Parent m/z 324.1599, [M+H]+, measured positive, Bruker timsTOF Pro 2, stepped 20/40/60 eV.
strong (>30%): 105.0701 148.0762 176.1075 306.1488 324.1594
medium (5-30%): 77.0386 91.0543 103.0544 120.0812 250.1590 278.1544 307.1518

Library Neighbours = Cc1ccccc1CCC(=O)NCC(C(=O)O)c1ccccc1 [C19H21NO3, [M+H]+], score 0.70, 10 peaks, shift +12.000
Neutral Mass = 323.1521
Candidate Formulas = C20H21NO3 (+1.5 ppm), C12H22F5NO3 (+2.0 ppm), C18H23F2NS (+2.2 ppm), C14H23F2NO5 (-5.6 ppm); 33 CHNOPSFCl formulas within 10 ppm
Formula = C20H21NO3
Smiles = C1(C(=O)N(CC)c2cc(C)ccc2C)Cc2ccccc2C(=O)O1
